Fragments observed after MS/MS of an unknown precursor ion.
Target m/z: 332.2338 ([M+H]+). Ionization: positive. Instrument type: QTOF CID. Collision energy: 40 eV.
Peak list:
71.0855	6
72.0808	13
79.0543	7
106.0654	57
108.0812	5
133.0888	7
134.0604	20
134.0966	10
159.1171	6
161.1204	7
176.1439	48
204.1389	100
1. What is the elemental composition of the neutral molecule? C19H29N3O2
2. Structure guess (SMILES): Cc1c(NC(C)C(C)C)cccc1C(=O)NCC(=O)N1CCCC1
